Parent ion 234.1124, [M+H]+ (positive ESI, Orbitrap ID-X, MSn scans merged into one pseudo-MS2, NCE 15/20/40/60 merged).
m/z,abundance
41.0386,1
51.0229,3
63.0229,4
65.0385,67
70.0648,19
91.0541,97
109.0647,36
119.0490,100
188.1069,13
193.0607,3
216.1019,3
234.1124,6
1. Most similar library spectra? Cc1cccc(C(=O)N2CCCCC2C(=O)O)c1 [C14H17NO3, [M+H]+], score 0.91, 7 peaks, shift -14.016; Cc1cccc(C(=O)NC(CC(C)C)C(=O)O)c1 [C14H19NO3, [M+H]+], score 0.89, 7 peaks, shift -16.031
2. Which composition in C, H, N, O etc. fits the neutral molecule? C13H15NO3
3. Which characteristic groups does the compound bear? carboxylic acid; amide; benzene ring
4. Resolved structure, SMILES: Cc1cccc(C(=O)NC2(C(=O)O)CCC2)c1
